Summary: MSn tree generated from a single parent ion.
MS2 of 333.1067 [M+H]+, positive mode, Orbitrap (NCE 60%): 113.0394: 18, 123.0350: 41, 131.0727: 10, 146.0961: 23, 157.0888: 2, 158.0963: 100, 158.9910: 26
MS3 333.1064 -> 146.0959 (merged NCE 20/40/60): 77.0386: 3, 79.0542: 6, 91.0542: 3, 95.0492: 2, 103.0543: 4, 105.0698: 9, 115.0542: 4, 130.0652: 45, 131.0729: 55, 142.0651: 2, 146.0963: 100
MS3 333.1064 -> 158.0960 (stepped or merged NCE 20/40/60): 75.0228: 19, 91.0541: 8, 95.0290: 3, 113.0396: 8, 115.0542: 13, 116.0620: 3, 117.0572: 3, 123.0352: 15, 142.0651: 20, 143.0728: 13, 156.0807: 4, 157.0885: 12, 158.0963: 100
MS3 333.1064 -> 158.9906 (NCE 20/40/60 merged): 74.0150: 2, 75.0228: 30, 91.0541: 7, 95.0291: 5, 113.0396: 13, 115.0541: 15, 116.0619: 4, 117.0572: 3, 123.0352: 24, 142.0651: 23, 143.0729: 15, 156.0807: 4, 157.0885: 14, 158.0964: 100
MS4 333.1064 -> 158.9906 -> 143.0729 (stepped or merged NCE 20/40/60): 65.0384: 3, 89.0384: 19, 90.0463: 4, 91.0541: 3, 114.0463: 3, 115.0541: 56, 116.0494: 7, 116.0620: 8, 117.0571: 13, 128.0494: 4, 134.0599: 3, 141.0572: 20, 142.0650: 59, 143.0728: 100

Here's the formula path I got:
C17H18FN2O2S+ -(C7H6FNO2S)-> C10H12N+
C17H18FN2O2S+ -(C6H6FNO2S)-> C11H12N+
C17H18FN2O2S+ -(C11H14N2)-> C6H4FO2S+
{"formula": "C17H17FN2O2S", "smiles": "Cc1cc2cc(CNS(=O)(=O)c3ccc(F)cc3)ccc2n1C"}
